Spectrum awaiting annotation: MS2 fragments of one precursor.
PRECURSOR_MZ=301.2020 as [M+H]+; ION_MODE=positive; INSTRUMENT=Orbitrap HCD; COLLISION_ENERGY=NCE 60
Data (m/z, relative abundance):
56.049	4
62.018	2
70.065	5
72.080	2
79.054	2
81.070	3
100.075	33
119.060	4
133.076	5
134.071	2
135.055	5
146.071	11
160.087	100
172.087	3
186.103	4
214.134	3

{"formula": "C17H24N4O", "groups": "tertiary amine; aniline nitrogen; nitrile; pyridine; piperidine; morpholine", "smiles": "C1CCC(CN2CCOCC2)CN1c1ccc(C#N)c(C)n1"}
